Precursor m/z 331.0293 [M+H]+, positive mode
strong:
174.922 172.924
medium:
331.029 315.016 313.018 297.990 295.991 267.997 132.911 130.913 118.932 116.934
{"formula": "C12H15BrN2O4", "fragments": "313.018 C12H14BrN2O3+, 295.991 C12H11BrNO3+, 267.997 C11H11BrNO2+, 172.924 C5H2BrO2+, 116.934 C3H2Br+", "smiles": "NC(=O)CC1(O)CCCN(C(=O)c2ccoc2Br)C1", "instrument": "Bruker timsTOF Pro 2", "collision_energy": "20/40/60 eV combined", "ccs": "158.1"}
